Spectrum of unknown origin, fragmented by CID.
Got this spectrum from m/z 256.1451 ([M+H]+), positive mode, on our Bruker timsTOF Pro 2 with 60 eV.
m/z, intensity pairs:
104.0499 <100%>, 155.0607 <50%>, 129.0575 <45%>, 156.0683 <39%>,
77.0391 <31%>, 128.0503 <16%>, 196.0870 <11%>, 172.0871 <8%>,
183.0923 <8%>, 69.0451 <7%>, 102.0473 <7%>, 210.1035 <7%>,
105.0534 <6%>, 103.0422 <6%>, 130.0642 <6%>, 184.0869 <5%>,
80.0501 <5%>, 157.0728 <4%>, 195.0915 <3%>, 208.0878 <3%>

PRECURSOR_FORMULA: C15H18N3O+. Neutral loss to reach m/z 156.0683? C5H10NO. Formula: C15H17N3O. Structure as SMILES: c1cccc(-c2nccc(NCC3CCCO3)n2)c1.
